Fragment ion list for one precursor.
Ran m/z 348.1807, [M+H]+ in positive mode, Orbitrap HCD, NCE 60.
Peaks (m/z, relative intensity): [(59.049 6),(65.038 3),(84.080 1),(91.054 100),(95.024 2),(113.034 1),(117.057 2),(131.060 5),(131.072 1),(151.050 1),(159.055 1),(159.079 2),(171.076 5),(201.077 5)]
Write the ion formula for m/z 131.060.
C8H7N2+
For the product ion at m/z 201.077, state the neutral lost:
C10H13N
Which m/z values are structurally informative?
91.054 = benzyl/tropylium
Q: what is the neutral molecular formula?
C20H21N5O
Sum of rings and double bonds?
13
Give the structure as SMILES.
O=C(NCc1ccnc(-n2cccn2)c1)N(Cc1ccccc1)C1CC1
